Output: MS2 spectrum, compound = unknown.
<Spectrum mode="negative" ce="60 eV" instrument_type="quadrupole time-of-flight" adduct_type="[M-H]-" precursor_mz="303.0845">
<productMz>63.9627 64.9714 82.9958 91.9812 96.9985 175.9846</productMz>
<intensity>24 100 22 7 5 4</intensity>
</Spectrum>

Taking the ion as [M-H]-, the neutral mass is 303.0845 + 1.0073 = 304.0918 Da.
10 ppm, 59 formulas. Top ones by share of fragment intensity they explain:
C12H20N2O3S2 +0.8 ppm, 100%
C9H18F2N2O5S +4.4 ppm, 100%
C8H19F2N4O2PS -5.5 ppm, 100%
Result: C12H20N2O3S2 (+0.8 ppm, RDBE 4). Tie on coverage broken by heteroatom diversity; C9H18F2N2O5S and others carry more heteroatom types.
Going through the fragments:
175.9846 C5H6NO2S2-, loss of C7H13NO
91.9812 CH2NO2S-, loss of C11H17NOS
82.9958 C4H3S-, loss of C8H16N2O3S
64.9714 HO2S-, loss of C12H18N2OS
63.9627 O2S-, loss of C12H19N2OS
Substructure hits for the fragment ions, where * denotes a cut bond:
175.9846 *c1cc(S(=O)(=O)NC)cs1
91.9812 *S(=O)(=O)NC
82.9958 *c1csc(*)c1
The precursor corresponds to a C12H20N2O3S2 species with structure CNS(=O)(=O)c1csc(C(=O)NC(C)C(C)(C)C)c1.
